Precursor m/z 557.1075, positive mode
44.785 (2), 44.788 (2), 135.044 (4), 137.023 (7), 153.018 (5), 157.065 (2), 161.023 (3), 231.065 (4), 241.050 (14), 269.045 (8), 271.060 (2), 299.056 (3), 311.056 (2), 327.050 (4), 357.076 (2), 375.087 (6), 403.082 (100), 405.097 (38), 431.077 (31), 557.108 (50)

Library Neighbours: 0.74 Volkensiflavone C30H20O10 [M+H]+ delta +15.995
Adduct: [M+H]+
Formula: C30H20O11
Precursor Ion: C30H21O11+
Fragments: 431.077 C24H15O8+, 405.097 C23H17O7+, 403.082 C23H15O7+, 375.087 C22H15O6+, 269.045 C15H9O5+, 241.050 C14H9O4+, 153.018 C7H5O4+, 137.023 C7H5O3+
Groups: ketone; phenol; benzene ring
Name: 3'-Hydroxy-Volkensiflavon
Smiles: O=C1c2c(O)cc(O)cc2OC(c2ccc(O)c(O)c2)C1c1c(O)cc(O)c2c(=O)cc(-c3ccc(O)cc3)oc12
Reported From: Garcinia nervosa
Instrument: Orbitrap ID-X
Collision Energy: merged NCE 20/30/45/60
